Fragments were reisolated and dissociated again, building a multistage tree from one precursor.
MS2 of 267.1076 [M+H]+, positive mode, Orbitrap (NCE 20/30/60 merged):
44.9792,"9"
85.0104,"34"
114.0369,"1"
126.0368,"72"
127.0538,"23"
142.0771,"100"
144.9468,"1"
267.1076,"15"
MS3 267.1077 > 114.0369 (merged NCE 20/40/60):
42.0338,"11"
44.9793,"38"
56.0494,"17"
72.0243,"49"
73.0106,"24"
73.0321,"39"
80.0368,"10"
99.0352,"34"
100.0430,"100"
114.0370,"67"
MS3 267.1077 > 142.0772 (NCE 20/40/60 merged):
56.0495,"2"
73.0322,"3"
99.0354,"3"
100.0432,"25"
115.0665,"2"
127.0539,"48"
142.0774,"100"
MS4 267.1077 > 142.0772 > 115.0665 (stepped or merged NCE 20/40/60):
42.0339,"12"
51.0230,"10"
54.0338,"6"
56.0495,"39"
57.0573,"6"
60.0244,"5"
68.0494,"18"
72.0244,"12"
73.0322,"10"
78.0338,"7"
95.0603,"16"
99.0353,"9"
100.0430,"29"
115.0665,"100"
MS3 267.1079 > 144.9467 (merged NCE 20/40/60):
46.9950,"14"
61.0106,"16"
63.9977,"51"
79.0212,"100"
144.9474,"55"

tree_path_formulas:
C12H16FN4S+ -(C7H8FN3)-> C5H8NS+
C12H16FN4S+ -(C6H7NS)-> C6H9FN3+ -(CHN)-> C5H8FN2+
Proposed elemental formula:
C12H15FN4S
Tentative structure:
Cc1nc(C)c(CNc2ncnc(CC)c2F)s1
